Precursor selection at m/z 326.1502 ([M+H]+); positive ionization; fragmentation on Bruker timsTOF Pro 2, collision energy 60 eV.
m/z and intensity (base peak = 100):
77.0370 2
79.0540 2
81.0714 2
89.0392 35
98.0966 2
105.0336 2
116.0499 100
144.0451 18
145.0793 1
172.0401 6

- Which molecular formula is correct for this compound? C18H19N3O3
- Write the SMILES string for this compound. O=C1CN(C(=O)c2coc(-c3ccccc3)n2)C2CCCCC2N1
